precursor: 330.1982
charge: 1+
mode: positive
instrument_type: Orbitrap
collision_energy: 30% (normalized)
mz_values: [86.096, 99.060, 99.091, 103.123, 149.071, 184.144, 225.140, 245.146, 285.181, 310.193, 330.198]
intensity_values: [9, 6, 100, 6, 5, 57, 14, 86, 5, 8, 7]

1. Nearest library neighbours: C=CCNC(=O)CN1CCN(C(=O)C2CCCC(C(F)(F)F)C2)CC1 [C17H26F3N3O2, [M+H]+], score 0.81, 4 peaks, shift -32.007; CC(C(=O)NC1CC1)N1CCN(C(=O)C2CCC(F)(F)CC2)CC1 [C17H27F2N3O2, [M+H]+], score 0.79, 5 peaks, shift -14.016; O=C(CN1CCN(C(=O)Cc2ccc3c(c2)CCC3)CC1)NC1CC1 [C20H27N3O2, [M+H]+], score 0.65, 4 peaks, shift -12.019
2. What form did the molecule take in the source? [M+H]+
3. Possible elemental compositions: C16H25F2N3O2 (-1.7 ppm), C19H24FN3O (+1.8 ppm), C17H29FNO2P (-3.3 ppm), C18H29ClFNO (-3.8 ppm), C19H27N3S (-5.0 ppm); 12 CHNOPSFCl formulas within 5 ppm
4. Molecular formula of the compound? C16H25F2N3O2
5. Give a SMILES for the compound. O=C(CN1CCN(C(=O)C2CCCC(F)(F)C2)CC1)NC1CC1
